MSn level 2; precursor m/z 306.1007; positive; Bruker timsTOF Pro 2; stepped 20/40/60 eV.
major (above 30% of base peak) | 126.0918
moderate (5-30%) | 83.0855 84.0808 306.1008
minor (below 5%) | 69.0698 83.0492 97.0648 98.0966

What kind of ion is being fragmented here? [M+H]+
Write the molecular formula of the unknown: C15H16ClN3O2
Write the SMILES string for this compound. CC1CCN(C(=O)c2nc(-c3cccc(Cl)c3)no2)CC1
